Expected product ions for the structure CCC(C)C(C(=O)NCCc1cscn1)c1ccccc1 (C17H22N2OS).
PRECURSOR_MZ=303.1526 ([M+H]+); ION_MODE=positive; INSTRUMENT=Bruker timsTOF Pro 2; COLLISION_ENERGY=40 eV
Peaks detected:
| 91.055 | 1000 | [C7H7+]
| 105.071 | 798 |
| 112.023 | 295 | [C5H6NS+]
| 129.049 | 148 | [C5H9N2S+]
| 100.023 | 54 | [C4H6NS+]
| 103.055 | 27 | [C8H7+]
| 79.055 | 23 | [C6H7+]
Ion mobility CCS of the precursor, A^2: 174.7
